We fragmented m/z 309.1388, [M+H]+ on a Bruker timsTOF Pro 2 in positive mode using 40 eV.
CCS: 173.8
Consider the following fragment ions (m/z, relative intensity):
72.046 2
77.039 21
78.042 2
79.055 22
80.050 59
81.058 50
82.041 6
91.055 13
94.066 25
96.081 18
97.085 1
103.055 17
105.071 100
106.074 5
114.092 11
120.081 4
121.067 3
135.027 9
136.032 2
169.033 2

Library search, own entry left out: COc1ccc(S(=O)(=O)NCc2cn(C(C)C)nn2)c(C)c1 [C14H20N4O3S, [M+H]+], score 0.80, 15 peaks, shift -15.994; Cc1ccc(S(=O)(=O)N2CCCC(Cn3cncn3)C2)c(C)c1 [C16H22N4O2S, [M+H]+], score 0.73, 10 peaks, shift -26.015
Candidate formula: C14H20N4O2S
Annotation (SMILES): CCc1ccccc1S(=O)(=O)NCc1cn(C(C)C)nn1
